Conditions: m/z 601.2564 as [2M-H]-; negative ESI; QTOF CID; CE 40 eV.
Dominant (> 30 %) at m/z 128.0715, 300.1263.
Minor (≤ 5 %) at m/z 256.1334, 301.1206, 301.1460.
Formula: C17H19NO4
Smiles: Cc1ccc2c(CC(=O)N3CCC(C)(C(=O)O)C3)coc2c1
